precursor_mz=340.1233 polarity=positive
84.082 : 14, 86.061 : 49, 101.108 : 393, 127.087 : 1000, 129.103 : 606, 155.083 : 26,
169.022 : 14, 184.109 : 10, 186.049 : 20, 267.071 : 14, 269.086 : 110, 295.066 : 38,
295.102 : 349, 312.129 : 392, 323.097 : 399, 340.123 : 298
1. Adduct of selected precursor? [M+H]+
2. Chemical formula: C16H19ClFN3O2
3. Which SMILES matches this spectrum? CC1C(=O)NCCCN1C(=O)NC1CC1c1c(F)cccc1Cl
4. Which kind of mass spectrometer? Bruker timsTOF Pro 2
5. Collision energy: 20 eV
